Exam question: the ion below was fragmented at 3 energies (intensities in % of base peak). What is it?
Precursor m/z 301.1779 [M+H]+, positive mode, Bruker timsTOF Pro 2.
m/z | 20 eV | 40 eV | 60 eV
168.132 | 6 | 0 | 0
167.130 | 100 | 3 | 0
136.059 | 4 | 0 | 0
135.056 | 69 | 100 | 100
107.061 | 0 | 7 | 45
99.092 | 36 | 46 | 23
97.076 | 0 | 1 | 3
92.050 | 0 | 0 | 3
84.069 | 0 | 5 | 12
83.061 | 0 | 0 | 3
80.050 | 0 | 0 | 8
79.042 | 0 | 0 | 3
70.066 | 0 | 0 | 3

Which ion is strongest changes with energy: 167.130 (C8H15N4+) at the low end, 135.056 (C7H7N2O+) at the high end.
Question: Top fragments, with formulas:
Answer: 167.130 C8H15N4+, 135.056 C7H7N2O+, 107.061 C6H7N2+, 99.092 C5H11N2+, 84.069 C4H8N2+
Question: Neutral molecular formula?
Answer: C15H20N6O
Question: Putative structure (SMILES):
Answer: Cc1ccncc1NC(=O)N1CCN(C)C(c2ncc[nH]2)C1
